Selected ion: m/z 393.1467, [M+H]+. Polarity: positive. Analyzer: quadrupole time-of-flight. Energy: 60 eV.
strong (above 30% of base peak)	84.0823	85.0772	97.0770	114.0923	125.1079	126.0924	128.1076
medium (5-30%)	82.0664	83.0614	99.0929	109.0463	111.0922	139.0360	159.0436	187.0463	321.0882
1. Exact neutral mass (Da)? 392.1381
2. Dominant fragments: 128.1076 C7H14NO+; 126.0924 C7H12NO+; 125.1079 C7H13N2+; 114.0923 C6H12NO+; 111.0922 C6H11N2+; 97.0770 C5H9N2+; 85.0772 C4H9N2+; 84.0823 C5H10N+
3. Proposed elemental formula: C17H23F3N2O3S
4. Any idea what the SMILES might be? O=S(=O)(c1ccc(CC(F)(F)F)cc1)N1CCN(C2CCOCC2)CC1
5. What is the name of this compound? 1-(oxan-4-yl)-4-[4-(2,2,2-trifluoroethyl)benzenesulfonyl]piperazine
